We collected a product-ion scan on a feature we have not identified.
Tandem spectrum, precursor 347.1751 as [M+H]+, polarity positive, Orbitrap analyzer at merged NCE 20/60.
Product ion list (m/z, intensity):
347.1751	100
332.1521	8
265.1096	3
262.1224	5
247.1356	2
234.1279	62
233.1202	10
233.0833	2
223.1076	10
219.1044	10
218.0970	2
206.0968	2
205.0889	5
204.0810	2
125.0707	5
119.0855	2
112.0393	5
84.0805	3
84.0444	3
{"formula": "C22H22N2O2", "name": "2-(4-ethylphenyl)-4-(4-morpholinylcarbonyl)quinoline", "smiles": "C(C)c1ccc(-c2cc(C(=O)N3CCOCC3)c3ccccc3n2)cc1"}
